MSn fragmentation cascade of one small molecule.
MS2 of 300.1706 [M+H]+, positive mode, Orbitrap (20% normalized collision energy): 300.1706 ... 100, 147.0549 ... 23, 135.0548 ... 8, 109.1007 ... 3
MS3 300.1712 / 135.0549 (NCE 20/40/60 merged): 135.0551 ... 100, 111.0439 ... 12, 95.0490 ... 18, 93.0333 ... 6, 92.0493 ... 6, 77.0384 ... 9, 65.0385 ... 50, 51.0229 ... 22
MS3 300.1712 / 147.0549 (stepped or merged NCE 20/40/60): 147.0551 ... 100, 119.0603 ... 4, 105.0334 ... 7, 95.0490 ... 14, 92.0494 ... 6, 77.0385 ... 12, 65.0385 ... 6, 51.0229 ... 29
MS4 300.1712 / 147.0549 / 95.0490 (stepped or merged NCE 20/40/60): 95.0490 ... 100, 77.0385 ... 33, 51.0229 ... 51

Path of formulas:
C17H22N3O2+, minus C10H15NO gives C7H7N2O+
C17H22N3O2+, minus C9H15NO gives C8H7N2O+, minus C2N2 gives C6H7O+
formula: C17H21N3O2
name: N-[(2-amino-1,3-benzoxazol-5-yl)methyl]-2-methylbicyclo[2.2.1]heptane-2-carboxamide
smiles: CC1(C(=O)NCc2ccc3oc(N)nc3c2)CC2CCC1C2
